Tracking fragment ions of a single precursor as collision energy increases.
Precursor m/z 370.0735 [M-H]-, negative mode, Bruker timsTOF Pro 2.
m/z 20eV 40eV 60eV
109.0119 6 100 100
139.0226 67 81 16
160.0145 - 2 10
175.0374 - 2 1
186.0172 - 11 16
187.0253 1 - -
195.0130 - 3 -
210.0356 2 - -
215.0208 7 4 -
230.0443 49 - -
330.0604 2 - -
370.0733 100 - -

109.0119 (C6H5S-) becomes the base peak at high energy, while 370.0733 (C17H15F3NO3S-) holds that role at low energy.
Fragments: 186.0172 C8H3F3NO-; 139.0226 C7H7OS-; 109.0119 C6H5S-
Formula: C17H16F3NO3S
Smiles: C(=O)(NCc1ccc(OC)cc1C(F)(F)F)c1cc2c(s1)CCOC2
Name: N-{[4-methoxy-2-(trifluoromethyl)phenyl]methyl}-4H,6H,7H-thieno[3,2-c]pyran-2-carboxamide
